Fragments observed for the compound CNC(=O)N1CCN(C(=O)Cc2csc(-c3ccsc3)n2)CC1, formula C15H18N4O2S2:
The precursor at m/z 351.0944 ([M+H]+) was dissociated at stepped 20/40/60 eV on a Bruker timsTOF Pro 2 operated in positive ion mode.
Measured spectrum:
strong (>30%): 351.0948 [C15H19N4O2S2+] 294.0732 [C13H16N3OS2+] 207.9892 [C9H6NOS2+] 179.9944 [C8H6NS2+] 87.0919 [C4H11N2+]
medium (5-30%): 320.0523 [C14H14N3O2S2+] 209.9850 181.9909 144.1138 [C6H14N3O+] 113.0714 [C5H9N2O+] 110.0062 [C5H4NS+] 70.9951
weak (<5%): 322.0502 296.0703 152.9833
Ion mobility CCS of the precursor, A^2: 170.6
